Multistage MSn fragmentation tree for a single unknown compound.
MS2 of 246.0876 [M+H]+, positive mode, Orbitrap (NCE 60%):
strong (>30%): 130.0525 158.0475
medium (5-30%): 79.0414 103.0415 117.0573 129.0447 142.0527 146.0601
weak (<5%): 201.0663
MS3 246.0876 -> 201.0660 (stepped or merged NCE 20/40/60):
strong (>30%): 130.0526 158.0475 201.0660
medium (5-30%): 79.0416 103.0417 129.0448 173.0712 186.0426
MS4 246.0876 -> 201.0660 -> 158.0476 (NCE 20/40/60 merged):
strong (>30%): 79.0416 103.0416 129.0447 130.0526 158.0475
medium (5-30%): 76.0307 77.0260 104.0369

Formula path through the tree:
C12H12N3O3+ -(CH3NO)-> C11H9N2O2+ -(C2H3O)-> C9H6N2O+
{"formula": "C12H11N3O3", "smiles": "COc1cc(C(N)=O)nc(-c2ccccn2)c1O", "name": "Dipyrimicin B"}
